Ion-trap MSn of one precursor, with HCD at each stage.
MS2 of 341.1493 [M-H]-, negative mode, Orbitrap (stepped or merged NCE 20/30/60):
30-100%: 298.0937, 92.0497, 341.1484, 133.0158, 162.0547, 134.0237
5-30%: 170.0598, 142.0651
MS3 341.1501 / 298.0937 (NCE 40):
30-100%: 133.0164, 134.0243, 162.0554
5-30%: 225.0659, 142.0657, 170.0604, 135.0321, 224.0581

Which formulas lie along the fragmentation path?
C19H21N2O4-, minus C3H7 gives C16H14N2O4-
Formula:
C19H22N2O4
SMILES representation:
CCOc1cc(C=NNc2ccccc2C(=O)O)ccc1OC(C)C
